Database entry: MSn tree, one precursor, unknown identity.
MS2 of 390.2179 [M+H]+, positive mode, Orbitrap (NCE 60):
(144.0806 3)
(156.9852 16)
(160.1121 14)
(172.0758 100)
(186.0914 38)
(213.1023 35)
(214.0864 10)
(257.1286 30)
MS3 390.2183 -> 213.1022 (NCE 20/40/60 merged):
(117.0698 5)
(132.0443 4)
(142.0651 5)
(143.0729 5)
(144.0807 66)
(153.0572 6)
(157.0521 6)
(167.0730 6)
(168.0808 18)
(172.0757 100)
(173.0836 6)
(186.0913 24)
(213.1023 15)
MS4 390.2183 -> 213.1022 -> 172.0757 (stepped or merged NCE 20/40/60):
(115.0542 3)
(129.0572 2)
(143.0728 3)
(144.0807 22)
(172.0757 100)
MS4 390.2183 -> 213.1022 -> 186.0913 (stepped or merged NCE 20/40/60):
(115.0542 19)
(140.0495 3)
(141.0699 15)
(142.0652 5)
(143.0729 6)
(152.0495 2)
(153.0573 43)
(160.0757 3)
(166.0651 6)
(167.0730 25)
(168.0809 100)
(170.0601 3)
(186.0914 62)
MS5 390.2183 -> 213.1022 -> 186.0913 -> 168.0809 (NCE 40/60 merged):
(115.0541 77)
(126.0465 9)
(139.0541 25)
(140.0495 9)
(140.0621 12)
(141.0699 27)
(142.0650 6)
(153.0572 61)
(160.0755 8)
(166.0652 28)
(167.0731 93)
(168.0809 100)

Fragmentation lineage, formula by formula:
C24H28N3O2+ -(C11H15NO)-> C13H13N2O+ -(C2H3N)-> C11H10NO+
C24H28N3O2+ -(C11H15NO)-> C13H13N2O+ -(CHN)-> C12H12NO+ -(H2O)-> C12H10N+
FORMULA	C24H27N3O2
NAME	3-(2-HYDROXY-7-METHYLQUINOLIN-3-YL)-N-[2-(1,2,3,4-TETRAHYDROISOQUINOLIN-2-YL)ETHYL]PROPANAMIDE
SMILES	Cc1ccc2cc(CCC(=O)NCCN3CCc4ccccc4C3)c(=O)[nH]c2c1
